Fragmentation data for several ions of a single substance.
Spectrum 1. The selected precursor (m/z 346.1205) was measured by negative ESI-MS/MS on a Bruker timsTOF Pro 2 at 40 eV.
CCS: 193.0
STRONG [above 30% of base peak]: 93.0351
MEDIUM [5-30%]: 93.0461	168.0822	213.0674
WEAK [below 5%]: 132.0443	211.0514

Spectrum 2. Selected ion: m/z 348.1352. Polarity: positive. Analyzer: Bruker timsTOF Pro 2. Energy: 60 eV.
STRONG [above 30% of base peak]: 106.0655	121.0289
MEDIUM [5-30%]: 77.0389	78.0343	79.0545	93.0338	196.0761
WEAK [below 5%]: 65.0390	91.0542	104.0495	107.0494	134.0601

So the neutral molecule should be 347.1278 from 346.1205 as [M-H]-; 347.1279 from 348.1352 as [M+H]+.
Assigned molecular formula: C20H17N3O3. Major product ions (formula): from the [M-H]- precursor, 213.0674 C12H9N2O2-, 211.0514 C12H7N2O2-, 93.0461 C5H5N2-, 93.0351 C6H5O-. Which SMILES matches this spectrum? O=C(COc1ccc(C(=O)Nc2ccccn2)cc1)Nc1ccccc1. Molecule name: 4-[(phenylcarbamoyl)methoxy]-N-(pyridin-2-yl)benzamide.
